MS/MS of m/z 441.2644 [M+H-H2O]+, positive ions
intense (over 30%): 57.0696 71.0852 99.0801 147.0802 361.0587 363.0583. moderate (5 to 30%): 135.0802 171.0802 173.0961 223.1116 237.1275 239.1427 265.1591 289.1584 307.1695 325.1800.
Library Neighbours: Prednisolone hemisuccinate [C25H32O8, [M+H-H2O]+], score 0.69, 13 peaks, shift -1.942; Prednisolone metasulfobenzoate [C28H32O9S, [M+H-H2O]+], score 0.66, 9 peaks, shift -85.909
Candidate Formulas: C20H38N6O4S (+0.4 ppm), C27H38O6 (+1.9 ppm), C15H33F3N10O3 (-2.7 ppm), C16H37F2N8O3P (-3.8 ppm); 53 CHNOPSFCl formulas within 5 ppm
Formula: C27H38O6
Precursor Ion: C27H37O5+
Diagnostic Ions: 57.0696 = butyl cation
Class: Lipids and lipid-like molecules > Steroids and steroid derivatives > Pregnane steroids
Smiles: CC(C)(C)CC(=O)OCC(=O)C1(O)CCC2C3CCC4=CC(=O)C=CC4(C)C3C(O)CC21C
Name: prednisolone tebutate
Instrument: Orbitrap ID-X
Collision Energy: 30% (normalized)
